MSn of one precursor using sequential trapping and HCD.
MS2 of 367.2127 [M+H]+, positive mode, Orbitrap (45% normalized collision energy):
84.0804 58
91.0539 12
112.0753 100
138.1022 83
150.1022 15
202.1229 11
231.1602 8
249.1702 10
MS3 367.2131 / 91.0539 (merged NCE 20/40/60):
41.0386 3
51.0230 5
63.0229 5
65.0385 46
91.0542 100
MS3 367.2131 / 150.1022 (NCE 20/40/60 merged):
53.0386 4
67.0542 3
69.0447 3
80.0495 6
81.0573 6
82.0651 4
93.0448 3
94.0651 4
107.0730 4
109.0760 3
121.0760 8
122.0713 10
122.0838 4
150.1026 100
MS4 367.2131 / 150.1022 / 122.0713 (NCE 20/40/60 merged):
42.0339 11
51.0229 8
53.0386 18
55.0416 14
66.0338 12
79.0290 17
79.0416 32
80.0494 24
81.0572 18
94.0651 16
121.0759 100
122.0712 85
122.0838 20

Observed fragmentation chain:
C21H27N4O2+, minus C14H20N4O2 gives C7H7+
C21H27N4O2+, minus C13H15NO2 gives C8H12N3+, minus C2H4 gives C6H8N3+
Formula:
C21H26N4O2
SMILES:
Cn1nc2c(c1NC(=O)C1CCCN(C(=O)Cc3ccccc3)C1)CCC2
